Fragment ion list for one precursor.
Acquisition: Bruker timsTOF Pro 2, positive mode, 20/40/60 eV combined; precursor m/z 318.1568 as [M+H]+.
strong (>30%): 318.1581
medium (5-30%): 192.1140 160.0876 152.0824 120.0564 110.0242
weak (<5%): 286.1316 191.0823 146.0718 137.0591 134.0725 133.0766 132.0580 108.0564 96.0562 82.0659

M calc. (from [M+H]+): 318.1568 - 1.0073 = 317.1495 Da
A 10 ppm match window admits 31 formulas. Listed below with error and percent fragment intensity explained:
C15H19N5O3 +2.3 ppm, 100%
C9H20N9O2P +5.6 ppm, 100%
C10H17F2N9O -9.1 ppm, 100%
Fragment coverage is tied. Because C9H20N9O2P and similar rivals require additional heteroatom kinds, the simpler C15H19N5O3 is chosen (+2.3 ppm; RDBE 9).
Assign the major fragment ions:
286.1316 C14H16N5O2+, loss of methanol (CH4O)
192.1140 C10H14N3O+, loss of C5H6N2O2
160.0876 C9H10N3+, loss of C6H10N2O3
152.0824 C7H10N3O+, loss of C8H10N2O2
120.0564 C6H6N3+, loss of C9H14N2O3
110.0242 C5H4NO2+, loss of C10H16N4O
Formula C15H19N5O3 - structure COC1CC(CNC(=O)c2coc(C)n2)N(c2ccncn2)C1.
